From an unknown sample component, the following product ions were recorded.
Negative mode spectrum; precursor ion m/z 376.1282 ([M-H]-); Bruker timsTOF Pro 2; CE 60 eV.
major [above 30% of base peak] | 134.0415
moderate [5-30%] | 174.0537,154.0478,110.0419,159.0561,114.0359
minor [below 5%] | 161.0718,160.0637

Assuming [M-H]-, subtracting the adduct gives 376.1282 + 1.0073 = 377.1355 Da for the neutral.
At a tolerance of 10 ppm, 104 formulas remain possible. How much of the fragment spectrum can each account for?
C12H18F3N9S -0.9 ppm, 100%
C19H18F3N3O2 +1.0 ppm, 100%
C14H16FN9O3 -1.4 ppm, 100%
C16H19F4N3O3 -2.1 ppm, 100%
C13H20FN5O7 +2.1 ppm, 100%
Candidates C19H18F3N3O2 and C12H18F3N9S explain the spectrum equally; C19H18F3N3O2 is correct (+1.0 ppm, RDBE 11).
Proposed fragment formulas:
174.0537 C8H7F3N-, loss of C11H10N2O2
159.0561 C9H7N2O-, loss of C10H10F3NO
154.0478 C8H6F2N-, loss of C11H11FN2O2
134.0415 C8H5FN-, loss of C11H12F2N2O2
110.0419 C3H6F2NO-, loss of C16H11FN2O
These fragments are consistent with 3-(5-cyano-2,4-dimethyl-6-oxo-1,6-dihydropyridin-3-yl)-N-(2,2-difluoroethyl)-N-(2-fluorophenyl)propanamide, C19H18F3N3O2 (Cc1[nH]c(=O)c(C#N)c(C)c1CCC(=O)N(CC(F)F)c1ccccc1F).
